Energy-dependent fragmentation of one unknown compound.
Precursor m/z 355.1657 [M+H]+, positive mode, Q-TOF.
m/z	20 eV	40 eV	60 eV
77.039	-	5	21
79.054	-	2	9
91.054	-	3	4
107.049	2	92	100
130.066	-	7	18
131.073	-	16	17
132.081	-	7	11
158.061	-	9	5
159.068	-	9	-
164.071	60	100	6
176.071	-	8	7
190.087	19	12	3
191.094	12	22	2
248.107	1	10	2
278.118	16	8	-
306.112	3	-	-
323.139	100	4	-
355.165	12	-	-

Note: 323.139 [C19H19N2O3+] is the top peak at low CE, replaced by 107.049 [C7H7O+] once the energy is high.
Fragments: 323.139 C19H19N2O3+, 278.118 C18H16NO2+, 191.094 C11H13NO2+, 190.087 C11H12NO2+, 164.071 C9H10NO2+, 132.081 C9H10N+, 131.073 C9H9N+, 130.066 C9H8N+
Formula: C20H22N2O4
Smiles: COC(=O)c1cccc2c1CCCN2Cc1cccc(OCC(N)=O)c1
